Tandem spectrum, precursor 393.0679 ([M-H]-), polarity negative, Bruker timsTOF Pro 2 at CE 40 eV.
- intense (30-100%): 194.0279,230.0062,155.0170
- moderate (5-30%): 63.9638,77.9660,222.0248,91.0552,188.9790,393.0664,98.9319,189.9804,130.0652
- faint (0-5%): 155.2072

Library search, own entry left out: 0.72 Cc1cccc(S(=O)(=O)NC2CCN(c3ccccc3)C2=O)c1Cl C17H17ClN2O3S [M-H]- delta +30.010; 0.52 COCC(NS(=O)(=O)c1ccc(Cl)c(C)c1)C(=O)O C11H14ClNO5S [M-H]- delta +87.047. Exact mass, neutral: 394.0754. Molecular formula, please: C18H19ClN2O4S. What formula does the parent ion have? C18H18ClN2O4S-. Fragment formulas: 194.0279 C9H8NO2S-; 155.0170 C7H7O2S-; 63.9638 O2S-. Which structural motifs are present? lactam; methoxy; sulfonamide; benzene ring; aryl chloride. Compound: 2-chloro-N-[1-(2-methoxyphenyl)-2-oxopyrrolidin-3-yl]-4-methylbenzene-1-sulfonamide. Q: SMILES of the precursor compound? COc1ccccc1N1CCC(NS(=O)(=O)c2ccc(C)cc2Cl)C1=O.
